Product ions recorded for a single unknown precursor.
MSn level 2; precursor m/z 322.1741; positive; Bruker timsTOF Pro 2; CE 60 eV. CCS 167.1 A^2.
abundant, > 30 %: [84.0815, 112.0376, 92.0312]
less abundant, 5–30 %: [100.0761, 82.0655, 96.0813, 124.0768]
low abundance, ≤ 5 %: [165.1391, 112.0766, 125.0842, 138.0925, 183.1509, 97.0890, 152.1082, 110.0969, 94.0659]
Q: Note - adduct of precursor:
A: [M+H]+
Q: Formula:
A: C14H22F3N3O2
Q: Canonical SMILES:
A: O=C(CNCC(F)(F)F)N1CCCC(N2CCCCC2=O)C1
